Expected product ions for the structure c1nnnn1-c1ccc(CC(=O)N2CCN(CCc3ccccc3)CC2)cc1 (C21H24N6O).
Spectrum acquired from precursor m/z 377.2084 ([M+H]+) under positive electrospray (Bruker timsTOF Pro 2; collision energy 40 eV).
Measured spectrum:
strong (>30%): 105.071 [C8H9+] 131.061 191.155 [C12H19N2+]
medium (5-30%): 99.093 [C5H11N2+] 103.055 [C8H7+] 148.113 [C10H14N+] 189.139 [C12H17N2+] 228.114
weak (<5%): 77.040 [C6H5+] 79.056 [C6H7+] 87.093 [C4H11N2+] 104.050 [C7H6N+] 172.077 [C11H10NO+]
